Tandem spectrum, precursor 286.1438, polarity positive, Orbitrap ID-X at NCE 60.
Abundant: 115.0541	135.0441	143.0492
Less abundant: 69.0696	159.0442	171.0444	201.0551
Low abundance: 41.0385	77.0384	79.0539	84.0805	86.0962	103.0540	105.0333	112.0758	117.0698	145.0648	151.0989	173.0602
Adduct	[M+H]+
Neutral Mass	285.1365
Formula	C17H19NO3
Fragments	143.0492 C10H7O+, 135.0441 C8H7O2+, 115.0541 C9H7+
Rdbe	9
Class	Alkaloids and derivatives
Np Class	Alkaloids > Lysine alkaloids > Piperidine alkaloids
Smiles	O=C(C=CC=Cc1ccc2c(c1)OCO2)N1CCCCC1
Name	piperine
Reported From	Piper nigrum, Piper longum and 15 more
